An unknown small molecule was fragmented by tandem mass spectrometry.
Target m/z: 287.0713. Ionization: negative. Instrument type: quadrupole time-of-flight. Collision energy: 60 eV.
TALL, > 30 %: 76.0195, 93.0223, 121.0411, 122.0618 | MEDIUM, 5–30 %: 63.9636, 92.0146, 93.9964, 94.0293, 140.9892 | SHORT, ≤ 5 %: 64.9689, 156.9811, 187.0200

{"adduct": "[M-H]-", "formula": "C11H16N2O5S", "groups": "carboxylic acid, sulfonamide, pyridine", "smiles": "CCOc1ccc(S(=O)(=O)N(C)C(C)C(=O)O)cn1"}
